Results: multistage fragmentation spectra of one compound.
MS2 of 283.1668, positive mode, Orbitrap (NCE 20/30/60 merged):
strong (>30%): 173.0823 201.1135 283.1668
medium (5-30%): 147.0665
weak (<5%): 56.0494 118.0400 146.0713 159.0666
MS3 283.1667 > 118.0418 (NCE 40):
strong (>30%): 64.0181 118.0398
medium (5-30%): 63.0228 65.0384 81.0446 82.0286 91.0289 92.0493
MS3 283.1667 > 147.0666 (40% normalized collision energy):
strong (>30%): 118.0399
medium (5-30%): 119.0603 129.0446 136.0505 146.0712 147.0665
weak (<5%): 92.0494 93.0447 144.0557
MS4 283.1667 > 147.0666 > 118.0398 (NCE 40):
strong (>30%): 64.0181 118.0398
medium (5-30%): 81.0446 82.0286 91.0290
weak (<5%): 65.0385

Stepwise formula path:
C15H19N6+ -(C8H12N2)-> C7H7N4+ -(CH3N)-> C6H4N3+
1. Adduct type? [M+H]+
2. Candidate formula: C15H18N6
3. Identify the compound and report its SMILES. Cc1cnn(C2CCCN(c3ncnc4[nH]ccc34)C2)c1
